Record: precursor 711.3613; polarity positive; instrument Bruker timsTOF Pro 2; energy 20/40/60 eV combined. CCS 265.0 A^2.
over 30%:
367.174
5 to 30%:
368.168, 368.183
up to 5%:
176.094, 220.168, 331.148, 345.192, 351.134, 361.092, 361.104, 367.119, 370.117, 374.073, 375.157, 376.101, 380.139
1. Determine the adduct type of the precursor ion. [2M+Na]+
2. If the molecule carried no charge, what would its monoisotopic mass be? 344.1848
3. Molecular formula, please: C18H24N4O3
4. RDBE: 9
5. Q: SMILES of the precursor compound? CCN(Cc1ccoc1)C(=O)C1CCC(=O)N(C)C1c1cnn(C)c1
